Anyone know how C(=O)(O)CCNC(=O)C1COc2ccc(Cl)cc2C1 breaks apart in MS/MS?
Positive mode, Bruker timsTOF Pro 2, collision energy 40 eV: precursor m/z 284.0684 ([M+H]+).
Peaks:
tall: [103.0547, 132.0571, 139.0314, 167.0261]
medium: [125.0161, 131.0497]
short: [90.0551]
Collision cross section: 161.0
